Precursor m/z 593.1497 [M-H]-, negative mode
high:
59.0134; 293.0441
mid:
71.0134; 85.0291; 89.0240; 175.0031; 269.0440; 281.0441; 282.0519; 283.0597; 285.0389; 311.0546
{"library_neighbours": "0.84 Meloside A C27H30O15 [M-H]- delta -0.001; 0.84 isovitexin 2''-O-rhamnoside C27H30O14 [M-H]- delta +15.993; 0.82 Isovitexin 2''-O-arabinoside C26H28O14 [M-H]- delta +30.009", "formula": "C27H30O15", "fragments": "293.0441 C17H9O5-; 285.0389 C15H9O6-; 282.0519 C16H10O5-; 281.0441 C16H9O5-; 175.0031 C9H3O4-; 85.0291 C4H5O2-; 71.0134 C3H3O2-; 59.0134 C2H3O2-", "diagnostic_ions": "59.0134 = acetate or sugar cross-ring ion", "np_class": "Shikimates and Phenylpropanoids / Flavonoids / Flavones", "smiles": "O=c1cc(-c2ccc(O)cc2)oc2c(C3OC(CO)C(O)C(O)C3OC3OC(CO)C(O)C(O)C3O)c(O)cc(O)c12", "reported_from": "Cannabis sativa, Trollius ledebouri, Adonis aleppica", "instrument": "Orbitrap ID-X", "collision_energy": "60% (normalized)"}
